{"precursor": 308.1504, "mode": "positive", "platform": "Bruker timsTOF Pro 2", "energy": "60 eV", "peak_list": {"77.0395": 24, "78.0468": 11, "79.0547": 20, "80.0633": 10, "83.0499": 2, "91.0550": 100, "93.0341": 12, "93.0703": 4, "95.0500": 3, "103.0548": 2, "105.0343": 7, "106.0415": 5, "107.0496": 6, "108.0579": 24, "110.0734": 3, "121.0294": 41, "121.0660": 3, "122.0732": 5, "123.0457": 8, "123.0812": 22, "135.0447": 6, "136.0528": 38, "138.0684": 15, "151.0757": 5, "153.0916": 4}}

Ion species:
[M+H]+
Candidate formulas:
C16H21NO5 (+3.7 ppm), C14H23F2NO2S (+4.5 ppm), C11H22ClN5O3 (+6.5 ppm); 24 CHNOPSFCl formulas within 10 ppm
Deduce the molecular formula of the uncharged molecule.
C16H21NO5
What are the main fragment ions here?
138.0684 C8H10O2+, 136.0528 C8H8O2+, 123.0812 C8H11O+, 121.0294 C7H5O2+, 108.0579 C7H8O+, 91.0550 C7H7+, 79.0547 C6H7+, 77.0395 C6H5+
Please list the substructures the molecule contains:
carboxylic acid; amide; methoxy; benzene ring
Which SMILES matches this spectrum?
c1(C)c(OC)cc(C(=O)NC(CC(=O)O)C2CC2)cc1OC
What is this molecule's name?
3-cyclopropyl-3-[(3,5-dimethoxy-4-methylphenyl)formamido]propanoic acid
